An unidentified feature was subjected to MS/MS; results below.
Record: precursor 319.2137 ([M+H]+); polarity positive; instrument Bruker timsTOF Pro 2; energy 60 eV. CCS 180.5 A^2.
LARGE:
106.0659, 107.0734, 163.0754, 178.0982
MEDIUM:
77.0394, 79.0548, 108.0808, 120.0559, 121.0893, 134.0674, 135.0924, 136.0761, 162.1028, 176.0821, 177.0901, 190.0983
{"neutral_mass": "318.2056", "formula": "C17H26N4O2", "rdbe": "7", "groups": "amide, pyridine, pyrazole", "smiles": "Cc1cc(C)c2c(OCC(=O)N(C(C)C)C(C)C)nn(C)c2n1"}
